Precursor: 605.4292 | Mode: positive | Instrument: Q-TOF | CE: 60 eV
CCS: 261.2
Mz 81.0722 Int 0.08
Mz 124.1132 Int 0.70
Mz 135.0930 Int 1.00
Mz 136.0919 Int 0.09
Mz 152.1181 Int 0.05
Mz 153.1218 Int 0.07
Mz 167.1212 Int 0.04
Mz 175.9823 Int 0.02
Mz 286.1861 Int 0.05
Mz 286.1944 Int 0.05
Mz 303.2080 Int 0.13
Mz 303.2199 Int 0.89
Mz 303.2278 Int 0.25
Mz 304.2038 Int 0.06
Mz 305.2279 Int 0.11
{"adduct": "[2M+H]+", "neutral_mass": "302.2107", "formula": "C17H26N4O", "groups": "amide; secondary amine; pyrrolidine; pyrazole", "name": "rac-(3aR,7aS)-N-[(5-cyclopropyl-1-methyl-1H-pyrazol-3-yl)methyl]-octahydro-1H-indole-3a-carboxamide", "smiles": "Cn1nc(CNC(=O)C23CCCCC2NCC3)cc1C1CC1"}
